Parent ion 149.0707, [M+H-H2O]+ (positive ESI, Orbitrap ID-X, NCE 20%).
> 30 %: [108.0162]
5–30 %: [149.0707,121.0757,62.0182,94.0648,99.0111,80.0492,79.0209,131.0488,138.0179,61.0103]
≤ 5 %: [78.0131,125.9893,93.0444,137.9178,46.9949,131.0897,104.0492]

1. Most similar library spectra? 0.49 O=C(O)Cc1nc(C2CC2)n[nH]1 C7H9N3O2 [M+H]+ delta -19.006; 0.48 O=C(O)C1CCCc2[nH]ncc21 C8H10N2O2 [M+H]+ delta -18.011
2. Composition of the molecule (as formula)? C8H10N2O2
3. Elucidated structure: Cn1cc(C(=O)O)c(C2CC2)n1
4. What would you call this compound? 3-cyclopropyl-1-methyl-1H-pyrazole-4-carboxylic acid
